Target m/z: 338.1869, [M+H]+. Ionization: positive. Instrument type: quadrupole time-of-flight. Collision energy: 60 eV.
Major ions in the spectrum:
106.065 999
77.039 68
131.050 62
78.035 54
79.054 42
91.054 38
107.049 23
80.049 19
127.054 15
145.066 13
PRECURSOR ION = C20H24N3O2+
FRAGMENTS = 131.050 C9H7O+; 106.065 C7H8N+; 79.054 C6H7+; 78.035 C5H4N+; 77.039 C6H5+
DIAGNOSTIC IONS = 91.054 = benzyl/tropylium; 77.039 = phenyl
FORMULA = C20H23N3O2
NAME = 3-{3,4-dihydrospiro[1-benzopyran-2,1'-cyclobutan]-4-yl}-1-[2-(pyridin-4-yl)ethyl]urea
SMILES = O=C(NCCc1ccncc1)NC1CC2(CCC2)Oc2ccccc21
